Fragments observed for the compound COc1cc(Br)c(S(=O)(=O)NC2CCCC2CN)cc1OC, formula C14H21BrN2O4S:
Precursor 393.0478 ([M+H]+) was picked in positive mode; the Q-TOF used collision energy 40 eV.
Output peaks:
77.040 3
79.055 11
81.070 19
93.035 2
98.097 19
108.057 13
109.007 2
111.092 2
171.953 5
186.977 6
202.971 7
214.971 100
230.967 15
232.983 2
278.932 5
Ion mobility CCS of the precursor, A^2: 182.6
